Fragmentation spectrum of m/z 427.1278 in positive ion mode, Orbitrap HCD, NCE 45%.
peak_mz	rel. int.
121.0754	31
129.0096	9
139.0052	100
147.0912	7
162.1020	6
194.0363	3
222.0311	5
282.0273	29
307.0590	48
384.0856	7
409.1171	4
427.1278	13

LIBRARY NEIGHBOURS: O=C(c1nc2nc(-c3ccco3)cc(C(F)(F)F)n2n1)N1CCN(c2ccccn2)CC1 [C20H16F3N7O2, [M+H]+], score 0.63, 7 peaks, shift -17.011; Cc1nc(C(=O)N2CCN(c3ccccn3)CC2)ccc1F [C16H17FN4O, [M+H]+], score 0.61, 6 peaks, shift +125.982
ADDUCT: [M+H]+
CANDIDATE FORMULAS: C20H19ClN6O3 (-0.5 ppm), C13H18F4N8O2S (-1.0 ppm), C22H22ClF3O3 (-1.0 ppm), C17H19F5N2O5 (-2.1 ppm); 134 CHNOPSFCl formulas within 5 ppm
FORMULA: C20H19ClN6O3
PRECURSOR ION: C20H20ClN6O3+
FRAGMENTS: 307.0590 C13H12ClN4O3+; 147.0912 C9H11N2+; 121.0754 C7H9N2+
RDBE: 14
SMILES: Cn1c(=O)c(C(=O)N2CCN(c3ccccn3)CC2)nn(-c2ccc(Cl)cc2)c1=O
